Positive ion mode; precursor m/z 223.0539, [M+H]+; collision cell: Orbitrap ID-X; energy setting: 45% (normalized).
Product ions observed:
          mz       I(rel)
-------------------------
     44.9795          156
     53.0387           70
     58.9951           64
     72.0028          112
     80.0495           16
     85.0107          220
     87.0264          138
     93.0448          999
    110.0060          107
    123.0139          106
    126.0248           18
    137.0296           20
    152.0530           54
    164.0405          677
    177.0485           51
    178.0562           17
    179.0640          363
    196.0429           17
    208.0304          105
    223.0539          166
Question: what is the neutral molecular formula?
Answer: C10H10N2O2S
Question: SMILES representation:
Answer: CCc1nc(-n2cccc2)sc1C(=O)O
